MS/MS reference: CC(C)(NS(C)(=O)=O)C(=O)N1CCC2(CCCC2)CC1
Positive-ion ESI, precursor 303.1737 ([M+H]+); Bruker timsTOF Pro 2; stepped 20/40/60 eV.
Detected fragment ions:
81.071 4 C6H9+
95.086 3 C7H11+
136.044 71 C4H10NO2S+
138.129 45 C9H16N+
140.144 100 C9H18N+
168.139 20 C10H18NO+
180.176 80 C12H22N+
208.171 26 C13H22NO+
246.117 38 C11H20NO3S+
303.174 62 C14H27N2O3S+
CCS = 168.6
